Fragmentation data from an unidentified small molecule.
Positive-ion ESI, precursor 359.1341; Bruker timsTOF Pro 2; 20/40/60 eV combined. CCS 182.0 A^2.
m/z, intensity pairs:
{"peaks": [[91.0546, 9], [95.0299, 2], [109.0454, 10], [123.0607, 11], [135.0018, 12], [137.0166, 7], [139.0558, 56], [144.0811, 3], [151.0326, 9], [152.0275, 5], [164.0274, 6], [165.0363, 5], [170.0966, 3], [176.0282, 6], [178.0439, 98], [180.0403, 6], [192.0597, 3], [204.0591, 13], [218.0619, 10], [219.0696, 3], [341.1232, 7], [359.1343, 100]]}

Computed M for [M+H]+: 359.1341 - 1.0073 = 358.1268
Taking C18H19FN4OS from the 87 candidates at 10 ppm (+1.3 ppm error, RDBE 11).
Assign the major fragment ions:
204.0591 C10H10N3S+, loss of C8H10FNO
178.0439 C8H8N3S+, loss of C10H12FNO
139.0558 C8H8FO+, loss of C10H12N4S
123.0607 C8H8F+, loss of C10H12N4OS
109.0454 C7H6F+, loss of C11H14N4OS; fluorobenzyl
The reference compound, OCc1ccc(F)c(CN2CCN(c3ncnc4sccc34)CC2)c1, has the formula C18H19FN4OS.
